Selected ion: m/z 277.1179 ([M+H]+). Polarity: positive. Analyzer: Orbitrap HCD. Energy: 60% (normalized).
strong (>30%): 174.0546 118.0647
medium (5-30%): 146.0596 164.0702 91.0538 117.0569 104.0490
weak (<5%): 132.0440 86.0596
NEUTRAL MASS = 276.1110
PRECURSOR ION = C14H17N2O4+
FRAGMENTS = 174.0546 C10H8NO2+; 146.0596 C9H8NO+; 118.0647 C8H8N+
DIAGNOSTIC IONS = 91.0538 = benzyl/tropylium
FORMULA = C14H16N2O4
RDBE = 8
GROUPS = carboxylic acid; amide; lactam; benzene ring
SMILES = O=C(O)CCCNC(=O)c1ccc2c(c1)CCC(=O)N2
